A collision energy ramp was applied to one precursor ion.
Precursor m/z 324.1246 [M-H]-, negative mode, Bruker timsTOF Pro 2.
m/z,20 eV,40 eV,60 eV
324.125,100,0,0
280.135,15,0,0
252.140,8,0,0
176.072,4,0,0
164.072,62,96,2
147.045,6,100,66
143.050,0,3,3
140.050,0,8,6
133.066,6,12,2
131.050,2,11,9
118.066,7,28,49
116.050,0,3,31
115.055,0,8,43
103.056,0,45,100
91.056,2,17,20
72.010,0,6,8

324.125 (C19H18NO4-) rules the low-energy spectrum, and 103.056 (C8H7-) rules the high-energy one.
Write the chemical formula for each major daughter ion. 280.135 C18H18NO2-, 164.072 C9H10NO2-, 147.045 C9H7O2-, 133.066 C9H9O-, 131.050 C9H7O-, 118.066 C8H8N-, 116.050 C8H6N-, 115.055 C9H7-
Suggest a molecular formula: C19H19NO4
Q: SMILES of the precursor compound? c1ccc(CC(NC(=O)CC2OCc3ccccc32)C(=O)O)cc1
